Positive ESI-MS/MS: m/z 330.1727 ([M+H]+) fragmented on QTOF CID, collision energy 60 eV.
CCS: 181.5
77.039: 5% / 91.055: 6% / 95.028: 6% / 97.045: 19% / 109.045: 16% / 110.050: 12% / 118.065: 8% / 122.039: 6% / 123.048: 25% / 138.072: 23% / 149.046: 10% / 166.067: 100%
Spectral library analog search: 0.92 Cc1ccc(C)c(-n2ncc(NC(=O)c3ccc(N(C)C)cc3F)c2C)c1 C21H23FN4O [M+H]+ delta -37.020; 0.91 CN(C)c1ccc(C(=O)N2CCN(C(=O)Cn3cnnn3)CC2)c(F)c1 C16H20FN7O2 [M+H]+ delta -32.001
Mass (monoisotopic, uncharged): 329.1652
Formula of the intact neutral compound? C17H20FN5O
Diagnostic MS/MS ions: 109.045 = fluorobenzyl
Proper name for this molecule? 4-(dimethylamino)-2-fluoro-N-[4-(pyrrolidin-1-yl)pyrimidin-5-yl]benzamide
Translate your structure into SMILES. c1(N2CCCC2)ncncc1NC(=O)c1ccc(N(C)C)cc1F
